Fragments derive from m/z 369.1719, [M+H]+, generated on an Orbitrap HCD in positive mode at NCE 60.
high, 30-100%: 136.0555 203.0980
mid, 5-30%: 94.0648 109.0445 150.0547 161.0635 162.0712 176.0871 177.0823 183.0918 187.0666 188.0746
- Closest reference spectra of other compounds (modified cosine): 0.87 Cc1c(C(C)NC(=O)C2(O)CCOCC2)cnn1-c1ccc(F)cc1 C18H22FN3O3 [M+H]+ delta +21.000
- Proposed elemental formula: C20H21FN4O2
- Fragment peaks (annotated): 203.0980 C12H12FN2+; 187.0666 C11H8FN2+; 109.0445 C7H6F+
- Tentative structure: Cc1c(C(C)NC(=O)c2onc3c2CCCC3)cnn1-c1ccc(F)cc1
- Proposed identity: N-{1-[1-(4-fluorophenyl)-5-methyl-1H-pyrazol-4-yl]ethyl}-4,5,6,7-tetrahydro-2,1-benzoxazole-3-carboxamide
